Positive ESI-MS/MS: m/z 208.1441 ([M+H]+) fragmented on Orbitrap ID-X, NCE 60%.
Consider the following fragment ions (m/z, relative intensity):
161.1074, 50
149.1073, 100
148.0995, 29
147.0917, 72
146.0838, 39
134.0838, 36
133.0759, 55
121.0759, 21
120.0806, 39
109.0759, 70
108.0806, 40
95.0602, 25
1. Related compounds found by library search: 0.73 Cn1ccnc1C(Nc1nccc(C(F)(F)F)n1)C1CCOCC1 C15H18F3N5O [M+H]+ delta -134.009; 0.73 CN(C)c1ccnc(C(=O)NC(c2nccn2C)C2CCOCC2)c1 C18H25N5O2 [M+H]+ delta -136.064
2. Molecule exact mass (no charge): 207.1372
3. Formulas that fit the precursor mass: C11H17N3O (-1.6 ppm)
4. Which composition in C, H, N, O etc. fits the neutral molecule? C11H17N3O
5. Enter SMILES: Cn1cnc2c1CCNC21CCOCC1
